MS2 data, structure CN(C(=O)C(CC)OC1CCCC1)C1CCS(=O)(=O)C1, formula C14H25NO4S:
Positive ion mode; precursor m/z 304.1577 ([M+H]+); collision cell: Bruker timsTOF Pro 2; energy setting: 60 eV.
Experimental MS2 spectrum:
mass=70.0668;height=98
mass=86.0980;height=8
mass=93.0560;height=10
mass=94.0680;height=9
mass=110.0598;height=8
mass=119.0164;height=13
mass=140.1081;height=12
mass=142.0872;height=7
mass=150.0590;height=100
mass=154.1230;height=48
mass=156.1016;height=14
CCS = 173.6
